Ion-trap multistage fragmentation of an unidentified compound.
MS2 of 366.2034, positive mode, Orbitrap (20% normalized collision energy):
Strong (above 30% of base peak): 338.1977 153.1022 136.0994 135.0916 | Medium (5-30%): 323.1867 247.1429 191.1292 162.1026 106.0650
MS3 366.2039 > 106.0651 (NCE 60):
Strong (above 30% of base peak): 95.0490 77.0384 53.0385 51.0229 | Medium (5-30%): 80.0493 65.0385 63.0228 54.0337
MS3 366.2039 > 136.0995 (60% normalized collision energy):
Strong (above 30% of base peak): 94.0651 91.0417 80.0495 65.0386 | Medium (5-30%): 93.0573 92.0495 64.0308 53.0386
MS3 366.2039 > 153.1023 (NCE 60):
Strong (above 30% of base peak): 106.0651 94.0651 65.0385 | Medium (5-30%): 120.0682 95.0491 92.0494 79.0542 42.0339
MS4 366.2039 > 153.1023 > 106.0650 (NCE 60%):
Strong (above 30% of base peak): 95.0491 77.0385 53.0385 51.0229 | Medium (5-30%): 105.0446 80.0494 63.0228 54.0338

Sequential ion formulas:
C19H24N7O+ -(C12H16N6O)-> C7H8N+
C19H24N7O+ -(C11H12N5O)-> C8H12N2+
Adduct:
[M+H]+
Formula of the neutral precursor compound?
C19H23N7O
Give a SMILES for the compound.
Cc1nnnn1C(Cc1ccccc1)C(=O)NCc1cccc(N(C)C)n1
